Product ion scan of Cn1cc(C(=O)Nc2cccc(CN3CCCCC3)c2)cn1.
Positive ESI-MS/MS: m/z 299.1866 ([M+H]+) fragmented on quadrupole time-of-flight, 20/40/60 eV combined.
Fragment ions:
<peak_mz>77.039 78.036 84.081 104.050 109.040 132.045 214.098 299.187</peak_mz>
<y>11 4 4 10 19 100 24 58</y>
